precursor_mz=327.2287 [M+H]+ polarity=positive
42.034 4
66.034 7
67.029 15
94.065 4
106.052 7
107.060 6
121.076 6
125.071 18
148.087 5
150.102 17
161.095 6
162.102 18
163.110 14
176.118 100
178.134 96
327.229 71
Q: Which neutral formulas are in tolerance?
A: C18H26N6 (-1.4 ppm), C20H29F3 (-2.2 ppm), C15H32F2N2OS (+3.3 ppm), C15H27FN6O (-4.9 ppm); 7 CHNOPSFCl formulas within 5 ppm
Q: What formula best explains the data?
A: C18H26N6
Q: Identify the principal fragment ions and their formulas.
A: 178.134 C10H16N3+; 176.118 C10H14N3+; 163.110 C9H13N3+; 162.102 C9H12N3+; 150.102 C8H12N3+
Q: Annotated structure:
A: CCc1c(C)nc(C)nc1N1CCN(c2nc(C)cc(C)n2)CC1
Q: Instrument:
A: Orbitrap ID-X, MSn scans merged into one pseudo-MS2
Q: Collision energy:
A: stepped or merged NCE 20/40/45/60
